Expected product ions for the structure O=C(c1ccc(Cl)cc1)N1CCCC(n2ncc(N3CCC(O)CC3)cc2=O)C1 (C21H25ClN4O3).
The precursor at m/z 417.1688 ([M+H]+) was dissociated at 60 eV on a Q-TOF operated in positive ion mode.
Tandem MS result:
+++, > 30 % at m/z 138.995 [C7H4ClO+].
++, 5–30 % at m/z 111.000 [C6H4Cl+],196.109.
+, ≤ 5 % at m/z 222.069 [C12H13ClNO+].
